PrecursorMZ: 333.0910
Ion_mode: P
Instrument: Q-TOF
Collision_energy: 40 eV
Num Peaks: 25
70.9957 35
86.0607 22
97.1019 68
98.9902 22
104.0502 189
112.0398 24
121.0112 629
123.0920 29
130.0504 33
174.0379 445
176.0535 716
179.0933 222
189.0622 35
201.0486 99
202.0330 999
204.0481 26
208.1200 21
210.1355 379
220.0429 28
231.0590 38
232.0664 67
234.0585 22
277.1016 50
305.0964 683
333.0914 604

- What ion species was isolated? [M+H]+
- Neutral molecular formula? C16H16N2O4S
- Predicted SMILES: Cc1nc(-c2ccccc2)sc1C(=O)N1CCOC(C(=O)O)C1
